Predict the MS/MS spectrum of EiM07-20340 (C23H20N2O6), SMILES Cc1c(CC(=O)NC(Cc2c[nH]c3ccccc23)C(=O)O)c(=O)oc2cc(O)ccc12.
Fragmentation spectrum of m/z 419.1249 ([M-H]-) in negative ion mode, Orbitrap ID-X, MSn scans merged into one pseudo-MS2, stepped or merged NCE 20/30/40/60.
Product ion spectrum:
mz:187.0392 ab:100 (C11H7O3-), mz:215.0337 ab:90 (C12H7O4-), mz:135.0445 ab:38 (C8H7O2-), mz:203.0815 ab:28 (C11H11N2O2-), mz:143.0497 ab:27 (C10H7O-), mz:189.0548 ab:22 (C11H9O3-), mz:116.0501 ab:20 (C8H6N-), mz:419.1226 ab:20 (C23H19N2O6-), mz:159.0445 ab:13 (C10H7O2-), mz:91.0549 ab:13, mz:41.0030 ab:13 (C2HO-), mz:74.0243 ab:10 (C2H4NO2-), mz:239.0813 ab:9, mz:145.0290 ab:8 (C9H5O2-), mz:147.0444 ab:8 (C9H7O2-), mz:159.0921 ab:8 (C10H11N2-)
